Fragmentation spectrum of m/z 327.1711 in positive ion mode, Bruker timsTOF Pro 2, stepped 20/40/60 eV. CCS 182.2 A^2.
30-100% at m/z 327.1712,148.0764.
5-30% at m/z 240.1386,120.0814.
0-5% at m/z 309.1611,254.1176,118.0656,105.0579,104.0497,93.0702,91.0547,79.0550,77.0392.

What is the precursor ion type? [M+H]+
What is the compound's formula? C19H22N2O3
Putative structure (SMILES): c1cc(O)cc(C2CN(C(=O)c3ccc(N(C)C)cc3)CCO2)c1
